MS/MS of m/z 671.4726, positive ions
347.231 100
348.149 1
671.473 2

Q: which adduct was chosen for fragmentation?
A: [2M+Na]+
Q: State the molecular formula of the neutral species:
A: C18H32N2O3
Q: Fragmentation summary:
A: 347.231 C18H32N2NaO3+
Q: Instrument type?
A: Bruker timsTOF Pro 2
Q: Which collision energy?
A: 20 eV
Q: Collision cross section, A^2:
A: 266.9
